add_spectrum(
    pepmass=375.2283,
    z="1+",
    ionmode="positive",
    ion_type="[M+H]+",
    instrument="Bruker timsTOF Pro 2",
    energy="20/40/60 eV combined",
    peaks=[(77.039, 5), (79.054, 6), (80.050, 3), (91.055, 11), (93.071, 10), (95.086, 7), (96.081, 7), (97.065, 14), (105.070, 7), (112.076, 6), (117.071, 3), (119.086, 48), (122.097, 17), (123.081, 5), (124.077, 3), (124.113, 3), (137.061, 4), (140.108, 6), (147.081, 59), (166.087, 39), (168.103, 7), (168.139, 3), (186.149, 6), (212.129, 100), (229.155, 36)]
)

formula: C21H30N2O4
smiles: CCOC1CC(O)C12CCN(C(=O)NC1COc3c1ccc(C)c3C)CC2
